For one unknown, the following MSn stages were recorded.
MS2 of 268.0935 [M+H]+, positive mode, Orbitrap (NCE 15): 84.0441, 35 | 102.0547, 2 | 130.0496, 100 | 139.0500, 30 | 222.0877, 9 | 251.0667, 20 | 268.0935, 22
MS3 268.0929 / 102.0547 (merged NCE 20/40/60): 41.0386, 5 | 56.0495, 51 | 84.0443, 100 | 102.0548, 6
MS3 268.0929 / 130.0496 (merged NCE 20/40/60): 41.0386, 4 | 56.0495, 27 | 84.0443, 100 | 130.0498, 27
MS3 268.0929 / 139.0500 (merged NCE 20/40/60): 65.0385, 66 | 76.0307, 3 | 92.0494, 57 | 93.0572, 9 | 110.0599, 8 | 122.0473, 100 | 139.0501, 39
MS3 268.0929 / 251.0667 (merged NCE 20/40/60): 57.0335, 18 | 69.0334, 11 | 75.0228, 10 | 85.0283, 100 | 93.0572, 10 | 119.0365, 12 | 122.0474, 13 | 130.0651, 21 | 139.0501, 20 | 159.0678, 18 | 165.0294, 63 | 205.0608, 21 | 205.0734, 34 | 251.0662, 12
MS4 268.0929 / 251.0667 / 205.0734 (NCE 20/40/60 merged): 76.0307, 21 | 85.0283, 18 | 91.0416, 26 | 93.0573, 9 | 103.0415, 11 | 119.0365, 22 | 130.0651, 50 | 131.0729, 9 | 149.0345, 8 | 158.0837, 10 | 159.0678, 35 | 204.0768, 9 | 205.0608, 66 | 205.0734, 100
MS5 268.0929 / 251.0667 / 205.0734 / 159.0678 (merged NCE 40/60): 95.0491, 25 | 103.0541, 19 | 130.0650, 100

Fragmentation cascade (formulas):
C11H14N3O5+, minus C7H6N2O3 gives C4H8NO2+
C11H14N3O5+, minus C6H6N2O2 gives C5H8NO3+
C11H14N3O5+, minus C5H7NO3 gives C6H7N2O2+
C11H14N3O5+, minus H3N gives C11H11N2O5+, minus NO2 gives C11H11NO3+, minus CH2O2 gives C10H9NO+
Which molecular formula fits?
C11H13N3O5
Predicted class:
Organic acids and derivatives > Carboxylic acids and derivatives > Amino acids, peptides, and analogues
Suggested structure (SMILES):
NC(CCC(=O)Nc1ccc([N+](=O)[O-])cc1)C(=O)O
